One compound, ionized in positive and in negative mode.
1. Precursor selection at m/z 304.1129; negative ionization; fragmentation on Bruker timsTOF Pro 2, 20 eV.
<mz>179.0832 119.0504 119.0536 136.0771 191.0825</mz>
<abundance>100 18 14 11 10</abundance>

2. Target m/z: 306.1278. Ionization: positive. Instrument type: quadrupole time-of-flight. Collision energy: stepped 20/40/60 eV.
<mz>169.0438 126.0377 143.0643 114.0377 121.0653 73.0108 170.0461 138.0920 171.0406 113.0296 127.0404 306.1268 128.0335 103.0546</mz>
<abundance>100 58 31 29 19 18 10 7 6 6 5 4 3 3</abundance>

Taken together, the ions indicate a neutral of 305.1202 from 304.1129 as [M-H]-; 305.1205 from 306.1278 as [M+H]+.
1. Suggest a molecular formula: C15H19N3O2S
2. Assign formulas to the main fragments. from the [M+H]+ precursor, 169.0438 C7H9N2OS+, 143.0643 C6H11N2S+, 126.0377 C6H8NS+, 121.0653 C8H9O+, 114.0377 C5H8NS+
3. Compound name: 1-[2-(4-hydroxyphenyl)ethyl]-3-[2-(5-methyl-1,3-thiazol-2-yl)ethyl]urea
4. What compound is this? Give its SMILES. c1(C)cnc(CCNC(=O)NCCc2ccc(O)cc2)s1
